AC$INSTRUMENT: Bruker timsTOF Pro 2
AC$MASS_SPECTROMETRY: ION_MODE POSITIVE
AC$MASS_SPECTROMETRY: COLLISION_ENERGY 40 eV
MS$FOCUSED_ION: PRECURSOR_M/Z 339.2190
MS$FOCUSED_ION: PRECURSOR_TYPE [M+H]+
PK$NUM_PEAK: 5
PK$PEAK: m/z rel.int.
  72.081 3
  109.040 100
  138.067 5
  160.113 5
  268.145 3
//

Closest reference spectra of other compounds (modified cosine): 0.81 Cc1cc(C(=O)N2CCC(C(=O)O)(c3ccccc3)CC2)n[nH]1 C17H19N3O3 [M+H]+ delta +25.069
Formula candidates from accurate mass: C20H26N4O (+3.1 ppm), C12H30N6O3S (+5.1 ppm), C17H36ClO2P (-7.2 ppm), C18H36Cl2O (-7.7 ppm), C13H23FN10 (+7.7 ppm); 23 CHNOPSFCl formulas within 10 ppm
Empirical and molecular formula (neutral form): C20H26N4O
Neutral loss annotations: C4H9N (pyrrolidine) to 268.145
Annotated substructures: amide; tertiary amine; benzene ring; piperidine; pyrrolidine; pyrazole
Which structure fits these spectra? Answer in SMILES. Cc1[nH]ncc1C(=O)N1CCC(c2ccccc2)(N2CCCC2)CC1
